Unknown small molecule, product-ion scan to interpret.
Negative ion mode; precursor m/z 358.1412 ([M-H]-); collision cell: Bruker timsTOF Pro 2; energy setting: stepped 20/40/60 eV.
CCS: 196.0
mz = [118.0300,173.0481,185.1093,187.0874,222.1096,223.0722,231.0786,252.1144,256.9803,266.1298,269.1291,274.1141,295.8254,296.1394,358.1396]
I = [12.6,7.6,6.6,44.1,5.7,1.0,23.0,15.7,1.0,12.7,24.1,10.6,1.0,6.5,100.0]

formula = C18H21N3O5
smiles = CC(C)c1noc(-c2ccccc2C(=O)N2CCOC(CC(=O)O)C2)n1
name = 2-(4-{2-[3-(propan-2-yl)-1,2,4-oxadiazol-5-yl]benzoyl}morpholin-2-yl)acetic acid
